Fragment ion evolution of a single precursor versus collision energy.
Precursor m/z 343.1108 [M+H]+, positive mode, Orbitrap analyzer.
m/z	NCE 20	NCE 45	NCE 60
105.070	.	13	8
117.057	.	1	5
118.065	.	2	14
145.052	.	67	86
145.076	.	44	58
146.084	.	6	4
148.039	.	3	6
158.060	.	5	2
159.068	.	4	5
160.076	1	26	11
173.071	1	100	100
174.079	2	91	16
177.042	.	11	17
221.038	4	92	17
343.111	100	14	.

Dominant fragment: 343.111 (C18H19N2O3S+) at low energy, 173.071 (C10H9N2O+) at high energy.
Q: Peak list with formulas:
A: 221.038 C10H9N2O2S+, 174.079 C10H10N2O+, 173.071 C10H9N2O+, 160.076 C10H10NO+, 145.076 C9H9N2+, 145.052 C9H7NO+, 118.065 C8H8N+, 105.070 C8H9+
Q: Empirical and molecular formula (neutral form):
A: C18H18N2O3S
Q: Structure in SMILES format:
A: Cc1cccc(CS(=O)(=O)NCc2ccc(-c3ccco3)nc2)c1
